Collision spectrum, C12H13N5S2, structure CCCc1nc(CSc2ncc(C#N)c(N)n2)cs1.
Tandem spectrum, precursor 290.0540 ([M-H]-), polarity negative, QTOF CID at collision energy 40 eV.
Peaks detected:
256.0659 8
241.0403 5
240.0352 7
228.0324 4
214.0189 46
190.0450 6
188.0178 11
187.0083 4
182.0486 4
170.0487 6
151.0082 29 C5H3N4S-
150.0004 14 C5H2N4S-
147.9977 5 C6H2N3S-
119.0366 12 C5H3N4-
117.0208 5 C5HN4-
116.0249 7
92.0253 80 C4H2N3-
91.0175 10 C4HN3-
90.0098 100 C4N3-
65.0148 3
Collision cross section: 171.2
